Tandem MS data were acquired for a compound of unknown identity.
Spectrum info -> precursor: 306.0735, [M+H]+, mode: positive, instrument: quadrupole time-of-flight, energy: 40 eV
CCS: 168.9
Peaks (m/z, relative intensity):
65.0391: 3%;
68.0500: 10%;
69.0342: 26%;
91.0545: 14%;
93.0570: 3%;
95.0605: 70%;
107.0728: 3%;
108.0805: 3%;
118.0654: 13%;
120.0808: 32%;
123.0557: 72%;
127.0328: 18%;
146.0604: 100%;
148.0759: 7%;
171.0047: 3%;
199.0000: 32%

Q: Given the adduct [M+H]+, what is the neutral mass? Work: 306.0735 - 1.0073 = 305.0662 Da.
We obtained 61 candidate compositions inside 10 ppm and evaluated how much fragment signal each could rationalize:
C14H15N3OS2 +1.9 ppm, 100%
C11H16FN3O2S2 -1.9 ppm, 100%
C6H11F4N7OS -6.5 ppm, 100%
Rather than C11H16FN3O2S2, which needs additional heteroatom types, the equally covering C14H15N3OS2 is selected (+1.9 ppm, RDBE 9).
My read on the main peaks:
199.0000 C7H7N2OS2+, loss of C7H9N
148.0759 C9H10NO+, loss of C5H6N2S2
146.0604 C9H8NO+, loss of C5H8N2S2
127.0328 C5H7N2S+, loss of C9H9NOS
120.0808 C8H10N+, loss of C6H6N2OS2
118.0654 C8H8N+, loss of C6H8N2OS2
108.0805 C7H10N+, loss of C7H6N2OS2
93.0570 C6H7N+, loss of C8H9N2OS2
91.0545 C7H7+, loss of C7H9N3OS2
Observed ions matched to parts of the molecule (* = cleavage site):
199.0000 *C(=O)CSc1nnc(C2CC2)s1
148.0759 *CC(=O)N(C)c1ccccc1
146.0604 *CC(=O)N(C)c1ccccc1
127.0328 *c1nnc(C2CC2)s1
Answer: 2-[(5-cyclopropyl-1,3,4-thiadiazol-2-yl)sulfanyl]-N-methyl-N-phenylacetamide; C14H15N3OS2; CN(C(=O)CSc1nnc(C2CC2)s1)c1ccccc1
